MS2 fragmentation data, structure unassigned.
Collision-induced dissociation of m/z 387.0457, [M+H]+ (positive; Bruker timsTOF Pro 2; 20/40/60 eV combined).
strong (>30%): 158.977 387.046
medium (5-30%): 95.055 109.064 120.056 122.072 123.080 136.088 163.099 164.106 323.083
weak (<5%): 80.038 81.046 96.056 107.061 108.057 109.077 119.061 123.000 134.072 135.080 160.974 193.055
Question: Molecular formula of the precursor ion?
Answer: C15H17Cl2N4O2S+
Question: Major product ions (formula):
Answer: 123.000 C7H4Cl+, 122.072 C6H8N3+, 120.056 C6H6N3+, 108.057 C5H6N3+, 96.056 C4H6N3+
Question: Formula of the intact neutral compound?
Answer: C15H16Cl2N4O2S
Question: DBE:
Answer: 9
Question: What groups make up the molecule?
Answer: aniline nitrogen, sulfonamide, benzene ring, piperazine, aryl chloride
Question: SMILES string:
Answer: O=S(=O)(Cc1c(Cl)cccc1Cl)N1CCN(c2cnccn2)CC1
